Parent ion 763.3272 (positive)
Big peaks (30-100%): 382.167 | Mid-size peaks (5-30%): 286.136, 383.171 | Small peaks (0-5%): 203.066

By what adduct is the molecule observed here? [2M+H]+
Formula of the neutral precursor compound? C20H20FN5O2
How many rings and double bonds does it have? 13
Which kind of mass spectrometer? Bruker timsTOF Pro 2
Which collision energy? 20 eV
CCS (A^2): 287.2
